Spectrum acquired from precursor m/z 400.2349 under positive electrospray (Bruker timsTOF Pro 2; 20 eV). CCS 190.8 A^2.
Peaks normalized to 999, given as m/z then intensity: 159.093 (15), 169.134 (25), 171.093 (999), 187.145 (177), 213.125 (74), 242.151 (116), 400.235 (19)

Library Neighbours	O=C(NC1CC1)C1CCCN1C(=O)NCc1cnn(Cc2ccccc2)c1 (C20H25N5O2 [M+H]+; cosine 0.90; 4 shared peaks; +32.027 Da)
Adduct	[M+H]+
Formula	C21H29N5O3
Rdbe	10
Smiles	Cc1nn(-c2ccccc2)cc1CNC(=O)N1CCCC(O)(CC(=O)N(C)C)C1
